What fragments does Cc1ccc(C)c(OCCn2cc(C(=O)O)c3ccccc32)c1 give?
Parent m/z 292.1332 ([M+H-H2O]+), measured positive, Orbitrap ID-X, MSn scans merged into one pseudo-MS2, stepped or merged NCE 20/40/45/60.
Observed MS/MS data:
intense (30-100%):
143.0365 [C9H5NO+], 115.0416 [C8H5N+], 88.0307 [C7H4+], 114.0337 [C8H4N+]
moderate (5-30%):
292.1336 [C19H18NO2+], 62.0151, 133.0522 [C8H7NO+], 105.0697 [C8H9+]
faint (0-5%):
88.0181, 143.0728 [C10H9N+], 63.0229, 89.0385 [C7H5+], 87.0229 [C7H3+], 75.0229 [C6H3+], 171.0675 [C11H9NO+], 65.0260, 144.0444 [C9H6NO+]
